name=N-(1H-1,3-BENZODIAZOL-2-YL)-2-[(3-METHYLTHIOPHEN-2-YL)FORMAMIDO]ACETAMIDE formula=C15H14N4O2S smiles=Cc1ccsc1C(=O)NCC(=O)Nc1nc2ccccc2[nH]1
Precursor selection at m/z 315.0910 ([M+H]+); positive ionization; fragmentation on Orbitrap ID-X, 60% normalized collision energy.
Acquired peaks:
134.0709	100	C7H8N3+
125.0052	86	C6H5OS+
146.0709	6	C8H8N3+
97.0103	3	C5H5S+
